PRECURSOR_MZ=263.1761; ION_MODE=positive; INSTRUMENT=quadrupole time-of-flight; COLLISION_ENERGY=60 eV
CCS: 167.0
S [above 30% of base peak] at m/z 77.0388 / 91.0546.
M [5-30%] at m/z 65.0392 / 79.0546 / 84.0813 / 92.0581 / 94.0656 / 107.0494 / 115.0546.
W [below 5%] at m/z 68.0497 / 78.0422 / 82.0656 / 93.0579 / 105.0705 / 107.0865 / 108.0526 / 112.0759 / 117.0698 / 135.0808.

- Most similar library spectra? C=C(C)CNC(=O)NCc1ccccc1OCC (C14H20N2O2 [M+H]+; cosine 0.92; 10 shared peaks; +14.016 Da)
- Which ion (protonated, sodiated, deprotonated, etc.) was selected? [M+H]+
- Predicted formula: C15H22N2O2
- Which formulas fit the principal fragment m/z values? 107.0494 C7H7O+; 91.0546 C7H7+; 77.0388 C6H5+
- Structure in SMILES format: C(NC(=O)C1CCNCC1)c1ccccc1OCC
- Library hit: N-[(2-ethoxyphenyl)methyl]piperidine-4-carboxamide
